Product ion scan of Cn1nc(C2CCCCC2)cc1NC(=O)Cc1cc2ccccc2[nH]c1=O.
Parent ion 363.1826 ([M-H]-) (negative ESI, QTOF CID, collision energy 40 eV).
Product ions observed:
mz = [158.061, 184.040, 178.135, 163.112, 345.172, 130.066]
intensity = [100, 77, 16, 4, 3, 2]
label = ["C10H8NO-", "C11H6NO2-", "C10H16N3-", "", "C21H21N4O-", "C9H8N-"]
Collision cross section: 200.1
